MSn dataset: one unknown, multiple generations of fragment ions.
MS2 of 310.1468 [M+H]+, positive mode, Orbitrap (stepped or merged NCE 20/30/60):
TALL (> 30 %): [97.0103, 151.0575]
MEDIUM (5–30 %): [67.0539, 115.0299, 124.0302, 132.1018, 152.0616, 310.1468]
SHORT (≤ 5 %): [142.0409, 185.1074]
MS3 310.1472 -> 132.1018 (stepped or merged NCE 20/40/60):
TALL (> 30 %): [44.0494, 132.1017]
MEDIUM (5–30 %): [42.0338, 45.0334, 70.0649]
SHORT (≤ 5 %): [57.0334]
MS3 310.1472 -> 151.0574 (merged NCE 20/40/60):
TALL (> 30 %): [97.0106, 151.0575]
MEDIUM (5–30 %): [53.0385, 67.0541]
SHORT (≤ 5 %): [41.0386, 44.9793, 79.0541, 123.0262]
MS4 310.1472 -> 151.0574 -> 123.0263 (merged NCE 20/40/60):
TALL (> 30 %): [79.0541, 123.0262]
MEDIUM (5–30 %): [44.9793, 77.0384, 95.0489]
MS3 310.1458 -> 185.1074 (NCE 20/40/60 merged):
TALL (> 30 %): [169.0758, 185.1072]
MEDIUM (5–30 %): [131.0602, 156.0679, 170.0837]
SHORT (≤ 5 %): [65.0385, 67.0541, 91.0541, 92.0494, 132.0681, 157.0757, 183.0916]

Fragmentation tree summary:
C16H24NO3S+ -(C10H10OS)-> C6H14NO2+
C16H24NO3S+ -(C7H13NO3)-> C9H11S+ -(C2H4)-> C7H7S+
State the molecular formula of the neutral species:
C16H23NO3S
Can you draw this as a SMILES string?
O=C(N(C)CC1COCCO1)C1(c2cccs2)CCCC1
